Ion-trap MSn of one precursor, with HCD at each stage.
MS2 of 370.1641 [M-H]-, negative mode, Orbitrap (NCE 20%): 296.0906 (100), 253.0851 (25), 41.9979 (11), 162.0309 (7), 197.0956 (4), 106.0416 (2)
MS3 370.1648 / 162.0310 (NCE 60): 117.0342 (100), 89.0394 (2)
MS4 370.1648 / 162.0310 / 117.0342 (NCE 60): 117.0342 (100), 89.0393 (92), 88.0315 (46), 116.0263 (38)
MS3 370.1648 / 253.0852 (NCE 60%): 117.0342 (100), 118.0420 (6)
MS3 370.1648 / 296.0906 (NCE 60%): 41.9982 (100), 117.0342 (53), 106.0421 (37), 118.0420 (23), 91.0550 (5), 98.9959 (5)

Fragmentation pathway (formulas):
C21H24NO5-, minus C12H18NO2 gives C9H6O3-, minus CHO2 gives C8H5O-
C21H24NO5-, minus C5H11NO2 gives C16H13O3-
C21H24NO5-, minus C4H10O gives C17H14NO4-
Elemental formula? C21H25NO5
Superclass/class: Carboxylic acids and derivatives / Amino acids, peptides, and analogues
Compound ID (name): Boc-Tyr(Bzl)-OH
Deduced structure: CC(C)(C)OC(=O)NC(Cc1ccc(OCc2ccccc2)cc1)C(=O)O
